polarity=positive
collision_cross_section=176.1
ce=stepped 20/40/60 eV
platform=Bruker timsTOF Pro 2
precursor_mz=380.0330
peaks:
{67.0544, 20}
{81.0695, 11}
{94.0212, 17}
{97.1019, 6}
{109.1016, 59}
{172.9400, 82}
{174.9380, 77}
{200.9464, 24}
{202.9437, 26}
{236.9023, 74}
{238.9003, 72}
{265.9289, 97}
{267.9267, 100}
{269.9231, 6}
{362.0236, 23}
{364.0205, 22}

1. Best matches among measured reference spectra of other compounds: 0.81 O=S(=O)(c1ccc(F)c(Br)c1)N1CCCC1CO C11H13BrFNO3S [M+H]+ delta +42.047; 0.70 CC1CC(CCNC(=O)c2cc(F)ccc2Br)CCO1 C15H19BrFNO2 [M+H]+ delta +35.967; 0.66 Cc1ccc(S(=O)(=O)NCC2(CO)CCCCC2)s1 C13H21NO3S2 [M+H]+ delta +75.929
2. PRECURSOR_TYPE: [M+H]+
3. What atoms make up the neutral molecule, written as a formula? C14H19BrFNO3S
4. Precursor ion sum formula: C14H20BrFNO3S+
5. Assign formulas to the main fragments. 362.0236 C14H18BrFNO2S+; 265.9289 C7H6BrFNO2S+; 236.9023 C6H3BrFO2S+; 172.9400 C6H3BrF+; 109.1016 C8H13+; 94.0212 C6H3F+; 81.0695 C6H9+; 67.0544 C5H7+
6. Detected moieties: alcohol, sulfonamide, benzene ring, aryl fluoride, aryl bromide
7. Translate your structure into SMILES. O=S(=O)(NCC1(CO)CCCCC1)c1cc(Br)ccc1F
8. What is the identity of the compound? 5-bromo-2-fluoro-N-{[1-(hydroxymethyl)cyclohexyl]methyl}benzene-1-sulfonamide
